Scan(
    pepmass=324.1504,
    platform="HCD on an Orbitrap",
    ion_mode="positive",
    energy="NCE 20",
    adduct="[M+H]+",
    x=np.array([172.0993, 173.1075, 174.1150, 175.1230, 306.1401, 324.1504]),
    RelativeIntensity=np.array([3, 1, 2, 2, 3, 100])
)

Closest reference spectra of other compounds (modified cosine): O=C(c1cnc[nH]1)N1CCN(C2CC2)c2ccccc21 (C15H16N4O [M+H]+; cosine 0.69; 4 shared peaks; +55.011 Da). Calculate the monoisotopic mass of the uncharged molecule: 323.1434. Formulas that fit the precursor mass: C19H18FN3O (-0.8 ppm), C11H20ClF2N7 (-1.7 ppm), C7H21F3N7O2P (-4.7 ppm), C14H21N5O2S (+4.7 ppm); 19 CHNOPSFCl formulas within 5 ppm. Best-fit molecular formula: C19H18FN3O. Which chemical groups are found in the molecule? amide, aniline nitrogen, nitrile, benzene ring, piperidine, aryl fluoride. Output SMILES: O=C(Nc1ccccc1N1CCCCC1)c1ccc(C#N)cc1F.
